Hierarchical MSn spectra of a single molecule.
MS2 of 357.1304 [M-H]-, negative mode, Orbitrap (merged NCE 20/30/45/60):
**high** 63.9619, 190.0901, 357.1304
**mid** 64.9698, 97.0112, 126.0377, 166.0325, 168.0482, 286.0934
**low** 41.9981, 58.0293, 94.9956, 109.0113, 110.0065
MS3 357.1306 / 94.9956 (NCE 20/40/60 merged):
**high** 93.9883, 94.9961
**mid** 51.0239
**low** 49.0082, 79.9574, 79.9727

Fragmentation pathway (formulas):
C16H25N2O3S2-, minus C11H22N2O3S gives C5H3S-
1. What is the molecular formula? C16H26N2O3S2
2. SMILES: CC(=O)NCCc1ccc(S(=O)(=O)NC2CCCCCCC2)s1
